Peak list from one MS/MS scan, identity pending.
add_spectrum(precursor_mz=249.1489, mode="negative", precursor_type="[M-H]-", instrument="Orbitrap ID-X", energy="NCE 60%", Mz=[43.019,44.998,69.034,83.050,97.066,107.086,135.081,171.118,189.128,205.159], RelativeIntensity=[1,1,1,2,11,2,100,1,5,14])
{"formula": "C15H22O3", "smiles": "C=C(C(=O)O)C1CCC2(C)CCCC(=C)C2C1O"}
